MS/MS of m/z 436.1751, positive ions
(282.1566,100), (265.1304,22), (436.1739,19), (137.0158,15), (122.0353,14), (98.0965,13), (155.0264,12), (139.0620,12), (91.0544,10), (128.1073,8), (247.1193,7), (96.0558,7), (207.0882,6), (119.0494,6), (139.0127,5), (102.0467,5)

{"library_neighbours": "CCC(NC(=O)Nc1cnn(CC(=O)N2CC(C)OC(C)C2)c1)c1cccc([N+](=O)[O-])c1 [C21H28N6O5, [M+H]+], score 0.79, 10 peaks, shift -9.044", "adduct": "[M+H]+", "candidate_formulas": "C20H26ClN5O4 (+1.1 ppm), C18H22FN7O5 (+2.7 ppm), C16H32Cl2FN3O5 (-5.7 ppm), C13H31ClN5O7P (+6.6 ppm), C20H31F2NO3S2 (-8.1 ppm); 169 CHNOPSFCl formulas within 10 ppm", "formula": "C20H26ClN5O4", "diagnostic_ions": "91.0544 = benzyl/tropylium", "smiles": "CC1CN(C(=O)Cn2cc(NC(=O)NC(CO)c3ccc(Cl)cc3)cn2)CC(C)O1", "instrument": "Bruker timsTOF Pro 2", "collision_energy": "stepped 20/40/60 eV", "ccs": "219.3"}
